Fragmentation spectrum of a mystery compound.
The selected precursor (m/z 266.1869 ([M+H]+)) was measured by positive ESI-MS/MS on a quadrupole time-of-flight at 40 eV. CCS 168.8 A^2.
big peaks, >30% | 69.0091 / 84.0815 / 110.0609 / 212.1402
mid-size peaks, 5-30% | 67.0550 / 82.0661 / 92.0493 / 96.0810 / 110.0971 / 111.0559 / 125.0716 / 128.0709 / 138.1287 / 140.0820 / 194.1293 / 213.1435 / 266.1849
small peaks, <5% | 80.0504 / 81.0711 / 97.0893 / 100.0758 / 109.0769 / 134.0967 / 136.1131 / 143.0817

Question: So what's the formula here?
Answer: C14H23N3O2
Question: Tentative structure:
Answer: CC(C)c1noc(N2CCC(OC3CCC3)CC2)n1
Question: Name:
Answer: 4-cyclobutoxy-1-[3-(propan-2-yl)-1,2,4-oxadiazol-5-yl]piperidine
